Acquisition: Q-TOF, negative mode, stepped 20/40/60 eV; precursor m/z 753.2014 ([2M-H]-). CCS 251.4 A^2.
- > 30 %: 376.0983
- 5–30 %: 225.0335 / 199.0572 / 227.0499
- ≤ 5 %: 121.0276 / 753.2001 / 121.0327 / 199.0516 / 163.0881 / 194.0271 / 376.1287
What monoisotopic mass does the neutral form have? 377.1045. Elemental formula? C17H19N3O5S. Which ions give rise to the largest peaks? 227.0499 C9H11N2O3S-; 225.0335 C9H9N2O3S-. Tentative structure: CC(NC(=O)NCc1ccc2c(c1)OCO2)c1cccc(S(N)(=O)=O)c1.
